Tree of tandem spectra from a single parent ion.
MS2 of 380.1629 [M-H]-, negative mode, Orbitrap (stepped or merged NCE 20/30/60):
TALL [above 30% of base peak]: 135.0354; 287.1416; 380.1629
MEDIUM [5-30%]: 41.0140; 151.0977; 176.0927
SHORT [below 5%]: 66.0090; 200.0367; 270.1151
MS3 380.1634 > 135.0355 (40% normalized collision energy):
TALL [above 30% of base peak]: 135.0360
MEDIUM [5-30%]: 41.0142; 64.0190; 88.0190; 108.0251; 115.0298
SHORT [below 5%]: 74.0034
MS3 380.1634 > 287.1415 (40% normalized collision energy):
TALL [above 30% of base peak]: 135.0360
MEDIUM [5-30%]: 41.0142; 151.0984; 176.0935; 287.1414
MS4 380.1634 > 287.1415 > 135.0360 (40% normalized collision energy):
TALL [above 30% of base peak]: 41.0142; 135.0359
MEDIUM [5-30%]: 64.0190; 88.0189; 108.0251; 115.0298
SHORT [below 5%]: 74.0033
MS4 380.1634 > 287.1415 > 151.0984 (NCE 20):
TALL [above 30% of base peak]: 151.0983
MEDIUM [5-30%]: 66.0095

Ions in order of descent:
C19H19FN7O- -(C5H3NO)-> C14H16FN6-
Formula	C19H20FN7O
Name	N-(4-fluorophenyl)-4-[(2E)-2-(furan-2-ylmethylidene)hydrazinyl]-6-(piperidin-1-yl)-1,3,5-triazin-2-amine
Smiles	Fc1ccc(Nc2nc(NN=Cc3ccco3)nc(N3CCCCC3)n2)cc1
